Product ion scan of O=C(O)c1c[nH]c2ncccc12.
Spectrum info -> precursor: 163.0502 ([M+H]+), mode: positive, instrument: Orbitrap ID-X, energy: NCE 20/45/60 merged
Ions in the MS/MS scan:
- big peaks (> 30 %): 117.0445 [C7H5N2+] / 119.0602 [C7H7N2+] / 163.0502 [C8H7N2O2+]
- mid-size peaks (5–30 %): 63.0226 / 65.0383 / 90.0335 / 92.0492 / 118.0523 [C7H6N2+] / 135.0551 [C7H7N2O+] / 145.0396 [C8H5N2O+]
- small peaks (≤ 5 %): 79.0413 / 91.0414 / 107.0601 / 108.0442
